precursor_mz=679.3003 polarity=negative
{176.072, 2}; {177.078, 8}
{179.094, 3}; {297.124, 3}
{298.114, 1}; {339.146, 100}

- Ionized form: [2M-H]-
- Neutral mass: 340.1535
- Deduce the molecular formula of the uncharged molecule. C18H20N4O3
- Assign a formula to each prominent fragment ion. 339.146 C18H19N4O3-; 179.094 C8H11N4O-; 177.078 C8H9N4O-
- What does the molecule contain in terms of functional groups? amide, benzene ring, pyrrolidine, pyrimidine
- Assigned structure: c1cccc(OCC=C)c1C(=O)N1CCC(c2cc(O)nc(N)n2)C1
- Identify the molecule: 2-amino-6-{1-[2-(prop-2-en-1-yloxy)benzoyl]pyrrolidin-3-yl}pyrimidin-4-ol
- Instrument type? Bruker timsTOF Pro 2
- CE: 20/40/60 eV combined
- CCS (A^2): 275.2
